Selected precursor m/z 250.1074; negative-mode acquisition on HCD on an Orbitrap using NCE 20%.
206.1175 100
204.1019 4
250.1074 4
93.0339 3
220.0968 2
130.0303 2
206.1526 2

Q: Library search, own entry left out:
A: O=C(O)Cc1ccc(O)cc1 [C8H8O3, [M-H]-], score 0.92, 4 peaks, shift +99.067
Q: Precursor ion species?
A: [M-H]-
Q: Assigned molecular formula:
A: C13H17NO4
Q: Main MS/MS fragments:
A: 206.1175 C12H16NO2-; 204.1019 C12H14NO2-; 93.0339 C6H5O-
Q: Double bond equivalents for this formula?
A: 6
Q: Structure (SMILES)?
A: CC(C)(C)C(=O)NC(C(=O)O)c1ccc(O)cc1
